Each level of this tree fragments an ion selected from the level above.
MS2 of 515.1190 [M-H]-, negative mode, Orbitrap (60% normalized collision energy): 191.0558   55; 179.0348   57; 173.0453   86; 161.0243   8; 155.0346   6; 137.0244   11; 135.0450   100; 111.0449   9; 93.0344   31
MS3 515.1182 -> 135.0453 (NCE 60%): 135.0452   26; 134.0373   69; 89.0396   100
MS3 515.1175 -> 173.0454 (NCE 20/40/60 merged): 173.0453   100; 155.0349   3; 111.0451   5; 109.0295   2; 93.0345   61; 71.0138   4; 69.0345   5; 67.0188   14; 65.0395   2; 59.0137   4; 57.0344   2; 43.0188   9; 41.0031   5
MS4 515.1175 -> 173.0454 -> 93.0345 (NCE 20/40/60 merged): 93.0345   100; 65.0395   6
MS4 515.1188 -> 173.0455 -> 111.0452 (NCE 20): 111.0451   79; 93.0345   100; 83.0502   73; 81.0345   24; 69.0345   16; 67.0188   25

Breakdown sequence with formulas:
C25H23O12- -(C17H16O10)-> C8H7O2-
C25H23O12- -(C18H14O7)-> C7H9O5- -(CH4O4)-> C6H5O-
C25H23O12- -(C18H14O7)-> C7H9O5- -(CH2O3)-> C6H7O2-
formula: C25H24O12
class: Organic oxygen compounds > Organooxygen compounds > Alcohols and polyols
np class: Shikimates and Phenylpropanoids; Phenylpropanoids (C6-C3)
smiles: O=C(C=Cc1ccc(O)c(O)c1)OC1CC(O)(C(=O)O)CC(O)C1OC(=O)C=Cc1ccc(O)c(O)c1
